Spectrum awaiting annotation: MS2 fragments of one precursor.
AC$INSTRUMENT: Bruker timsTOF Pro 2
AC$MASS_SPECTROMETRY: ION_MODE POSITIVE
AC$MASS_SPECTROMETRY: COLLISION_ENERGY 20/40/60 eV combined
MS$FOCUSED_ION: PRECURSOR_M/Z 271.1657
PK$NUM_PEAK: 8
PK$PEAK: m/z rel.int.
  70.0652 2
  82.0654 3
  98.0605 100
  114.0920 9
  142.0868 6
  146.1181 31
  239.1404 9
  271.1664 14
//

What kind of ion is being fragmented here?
[M+H]+
Anyone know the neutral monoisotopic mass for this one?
270.1580
Can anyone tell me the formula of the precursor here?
C13H23N2O4+
Main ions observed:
239.1404 C12H19N2O3+; 146.1181 C7H16NO2+; 142.0868 C7H12NO2+; 114.0920 C6H12NO+; 98.0605 C5H8NO+
The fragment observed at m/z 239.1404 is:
C12H19N2O3+
Observed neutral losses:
CH4O (methanol) to 239.1404
Elemental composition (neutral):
C13H22N2O4
How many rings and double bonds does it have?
4
Structural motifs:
amide; lactam; methoxy; pyrrolidine
Compound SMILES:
COCC1CC(OC)CN1C(=O)C1CCC(=O)N1C
